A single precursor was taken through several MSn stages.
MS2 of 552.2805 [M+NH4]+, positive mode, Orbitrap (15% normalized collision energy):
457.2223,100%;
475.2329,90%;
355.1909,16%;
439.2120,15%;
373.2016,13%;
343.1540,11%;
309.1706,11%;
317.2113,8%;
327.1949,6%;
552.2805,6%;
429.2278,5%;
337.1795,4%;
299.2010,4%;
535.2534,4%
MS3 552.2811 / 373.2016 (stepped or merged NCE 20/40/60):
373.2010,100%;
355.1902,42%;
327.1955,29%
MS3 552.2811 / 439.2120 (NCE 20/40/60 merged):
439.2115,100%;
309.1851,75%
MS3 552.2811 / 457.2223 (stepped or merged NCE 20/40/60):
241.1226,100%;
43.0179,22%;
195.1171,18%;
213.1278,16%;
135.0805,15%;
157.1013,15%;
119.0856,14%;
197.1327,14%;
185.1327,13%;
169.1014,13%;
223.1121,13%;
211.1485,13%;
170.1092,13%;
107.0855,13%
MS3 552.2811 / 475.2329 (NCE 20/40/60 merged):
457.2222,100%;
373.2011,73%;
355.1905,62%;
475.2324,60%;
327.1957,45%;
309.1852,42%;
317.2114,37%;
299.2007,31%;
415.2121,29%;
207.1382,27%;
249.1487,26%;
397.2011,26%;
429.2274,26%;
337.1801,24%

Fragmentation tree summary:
C28H42NO10+, minus C6H13NO5 gives C22H29O5+
C28H42NO10+, minus C2H11NO4 gives C26H31O6+
C28H42NO10+, minus C2H9NO3 gives C26H33O7+
C28H42NO10+, minus C2H7NO2 gives C26H35O8+
Question: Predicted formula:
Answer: C28H38O10
Question: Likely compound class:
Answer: Steroids and steroid derivatives / Steroid lactones
Question: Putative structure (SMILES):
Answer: C=C1CC2C3(C)C(O)CC(=O)C(C)(C)C3C(O)C(OC(C)=O)C2(C)C2C(=O)OC(C)(C(=O)OC)C(=O)C12C
